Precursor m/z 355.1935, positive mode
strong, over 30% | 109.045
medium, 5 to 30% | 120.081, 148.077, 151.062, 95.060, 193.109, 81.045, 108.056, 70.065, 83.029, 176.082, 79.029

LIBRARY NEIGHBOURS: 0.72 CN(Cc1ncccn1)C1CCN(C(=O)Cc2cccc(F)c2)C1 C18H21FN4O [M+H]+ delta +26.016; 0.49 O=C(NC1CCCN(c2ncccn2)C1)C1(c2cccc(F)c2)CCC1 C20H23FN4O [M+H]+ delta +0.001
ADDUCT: [M+H]+
CANDIDATE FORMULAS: C20H23FN4O (+1.8 ppm), C10H24F2N10S (-3.4 ppm), C23H22N4 (+5.0 ppm), C15H26N6O2S (+6.9 ppm); 46 CHNOPSFCl formulas within 10 ppm
FORMULA: C20H23FN4O
FRAGMENTS: 193.109 C9H13N4O+, 151.062 C6H7N4O+, 109.045 C7H6F+
DIAGNOSTIC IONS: 109.045 = fluorobenzyl; 70.065 = pyrrolinium (proline/pyrrolidine immonium)
RDBE: 11
SMILES: O=C(NC1CCC(c2ccc(F)cc2)C1)c1ccc(N2CCCC2)nn1
INSTRUMENT: Bruker timsTOF Pro 2
COLLISION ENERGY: 60 eV
CCS: 184.1
